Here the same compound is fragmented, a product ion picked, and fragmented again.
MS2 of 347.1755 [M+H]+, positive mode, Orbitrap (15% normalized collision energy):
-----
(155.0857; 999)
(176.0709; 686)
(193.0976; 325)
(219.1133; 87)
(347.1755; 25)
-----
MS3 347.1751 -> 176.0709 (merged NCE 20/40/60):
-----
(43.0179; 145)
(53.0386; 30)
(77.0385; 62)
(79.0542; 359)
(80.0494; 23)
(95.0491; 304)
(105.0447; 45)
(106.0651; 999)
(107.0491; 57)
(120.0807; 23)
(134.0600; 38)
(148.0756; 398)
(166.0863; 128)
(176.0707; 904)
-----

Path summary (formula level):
C22H23N2O2+ -(C12H13N)-> C10H10NO2+
FORMULA: C22H22N2O2
SMILES: CC(=O)Nc1ccc(C)c(C(=O)NC(C)c2cccc3ccccc23)c1
NAME: PLpro inhibitor
